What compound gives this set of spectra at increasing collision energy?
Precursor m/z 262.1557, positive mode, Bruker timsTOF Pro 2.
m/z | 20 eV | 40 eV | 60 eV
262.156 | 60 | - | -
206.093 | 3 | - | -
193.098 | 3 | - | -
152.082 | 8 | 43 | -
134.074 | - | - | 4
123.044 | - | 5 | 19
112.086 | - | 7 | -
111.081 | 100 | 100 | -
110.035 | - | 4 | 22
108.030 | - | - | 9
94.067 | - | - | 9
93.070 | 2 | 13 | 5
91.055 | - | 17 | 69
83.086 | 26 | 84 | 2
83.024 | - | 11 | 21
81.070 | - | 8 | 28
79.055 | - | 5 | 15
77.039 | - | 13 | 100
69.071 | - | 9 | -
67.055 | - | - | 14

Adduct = [M+H]+
Formula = C14H19N3O2
Smiles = CCCc1nc(-c2noc(C3CC3CCC)n2)co1
Name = 3-(2-propyl-1,3-oxazol-4-yl)-5-[(1R,2R)-2-propylcyclopropyl]-1,2,4-oxadiazole
